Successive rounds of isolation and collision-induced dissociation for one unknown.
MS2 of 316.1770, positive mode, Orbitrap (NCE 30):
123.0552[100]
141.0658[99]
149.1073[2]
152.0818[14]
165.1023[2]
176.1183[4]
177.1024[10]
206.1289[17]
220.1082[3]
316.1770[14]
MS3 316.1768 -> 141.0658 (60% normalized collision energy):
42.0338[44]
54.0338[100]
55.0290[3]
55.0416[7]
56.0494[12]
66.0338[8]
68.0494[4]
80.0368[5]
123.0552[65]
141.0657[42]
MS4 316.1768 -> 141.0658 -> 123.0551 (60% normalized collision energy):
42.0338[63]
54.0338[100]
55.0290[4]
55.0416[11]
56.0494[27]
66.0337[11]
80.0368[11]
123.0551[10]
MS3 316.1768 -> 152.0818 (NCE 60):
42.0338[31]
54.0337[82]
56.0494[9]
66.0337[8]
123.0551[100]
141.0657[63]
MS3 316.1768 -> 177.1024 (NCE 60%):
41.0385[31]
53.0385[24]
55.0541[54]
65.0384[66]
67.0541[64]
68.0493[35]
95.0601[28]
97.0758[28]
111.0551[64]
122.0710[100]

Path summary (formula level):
C16H22N5O2+ -(C9H12N2O)-> C7H10N3O+
C16H22N5O2+ -(C6H9N3O)-> C10H13N2O+
Which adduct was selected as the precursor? [M+H]+
What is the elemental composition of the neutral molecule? C16H21N5O2
Report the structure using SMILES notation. c1c(C)nn(C)c1C(=O)N1CCC(COc2ccc(C)nn2)C1
